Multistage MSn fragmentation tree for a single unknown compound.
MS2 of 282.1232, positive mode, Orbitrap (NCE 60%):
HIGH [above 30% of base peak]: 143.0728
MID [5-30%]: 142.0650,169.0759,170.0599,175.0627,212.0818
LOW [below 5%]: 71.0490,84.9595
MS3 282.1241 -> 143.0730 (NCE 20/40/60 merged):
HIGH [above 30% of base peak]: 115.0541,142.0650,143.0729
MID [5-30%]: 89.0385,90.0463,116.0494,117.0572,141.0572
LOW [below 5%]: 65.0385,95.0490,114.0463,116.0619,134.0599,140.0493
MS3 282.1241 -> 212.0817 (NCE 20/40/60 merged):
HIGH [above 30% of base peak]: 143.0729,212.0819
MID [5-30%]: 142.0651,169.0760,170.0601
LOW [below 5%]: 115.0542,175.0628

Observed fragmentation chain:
C16H16N3O2+ -(C6H7N2O2)-> C10H9N+
C16H16N3O2+ -(C4H6O)-> C12H10N3O+
ADDUCT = [M+H]+
FORMULA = C16H15N3O2
SMILES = Cc1ccnc2ccc(-c3nc(C4CCCO4)no3)cc12
